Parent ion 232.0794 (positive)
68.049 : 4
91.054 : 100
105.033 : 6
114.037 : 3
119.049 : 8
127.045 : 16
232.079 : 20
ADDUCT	[M]+
FORMULA	C13H14NOS+
PRECURSOR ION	C13H14NOS+
FRAGMENTS	127.045 C6H9NS+; 119.049 C8H7O+; 105.033 C7H5O+; 91.054 C7H7+
DIAGNOSTIC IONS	105.033 = benzoyl
CLASS	Organic oxygen compounds > Organooxygen compounds > Carbonyl compounds
NAME	Alagebrium
SMILES	Cc1sc[n+](CC(=O)c2ccccc2)c1C
INSTRUMENT	Orbitrap ID-X
COLLISION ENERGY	45% (normalized)
